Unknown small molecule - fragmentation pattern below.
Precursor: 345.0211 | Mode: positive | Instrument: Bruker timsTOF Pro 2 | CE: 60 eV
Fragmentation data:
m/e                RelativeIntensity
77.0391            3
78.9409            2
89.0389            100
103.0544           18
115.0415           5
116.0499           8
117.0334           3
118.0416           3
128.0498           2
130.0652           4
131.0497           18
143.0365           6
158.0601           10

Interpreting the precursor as [M+H]+ gives M = 345.0211 - 1.0073, i.e. 344.0138 Da.
Elemental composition C15H9ClN4O2S (+1.0 ppm, RDBE 13), picked from 143 formulas within 10 ppm.
Going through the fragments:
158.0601 C10H8NO+, loss of C5H2ClN3OS
130.0652 C9H8N+, loss of C6H2ClN3O2S
116.0499 C8H6N+, loss of C7H4ClN3O2S
115.0415 C8H5N+, loss of C7H5ClN3O2S
Substructures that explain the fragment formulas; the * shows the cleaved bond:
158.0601 *c1cc2ccccc2c(=O)n1C
Structure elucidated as c1(-c2noc(-c3cc4ccccc4c(=O)n3C)n2)ncsc1Cl; its formula is C15H9ClN4O2S.
